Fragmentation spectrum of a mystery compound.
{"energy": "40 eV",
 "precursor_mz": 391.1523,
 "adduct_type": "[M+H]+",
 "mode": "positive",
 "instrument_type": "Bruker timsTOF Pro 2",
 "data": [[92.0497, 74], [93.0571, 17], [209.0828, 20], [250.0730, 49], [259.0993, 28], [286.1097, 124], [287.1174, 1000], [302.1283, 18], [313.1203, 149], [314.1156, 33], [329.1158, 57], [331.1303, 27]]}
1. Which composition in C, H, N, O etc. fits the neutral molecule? C20H18N6O3
2. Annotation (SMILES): O=C(NOCCO)c1cc(-c2cccnc2)nc2c1cnn2Cc1cccnc1
